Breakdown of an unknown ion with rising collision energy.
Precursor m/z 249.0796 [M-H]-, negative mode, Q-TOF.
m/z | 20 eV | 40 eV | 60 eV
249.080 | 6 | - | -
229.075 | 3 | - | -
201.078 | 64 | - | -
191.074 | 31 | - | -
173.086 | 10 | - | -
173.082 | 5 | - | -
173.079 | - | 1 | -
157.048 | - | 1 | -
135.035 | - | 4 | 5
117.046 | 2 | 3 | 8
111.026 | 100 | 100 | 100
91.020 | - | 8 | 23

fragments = 201.078 C10H9N4O-; 191.074 C9H8FN4-; 111.026 C6H4FO-
formula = C11H11FN4O2
smiles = Cn1cnnc1NC(=O)COc1ccccc1F
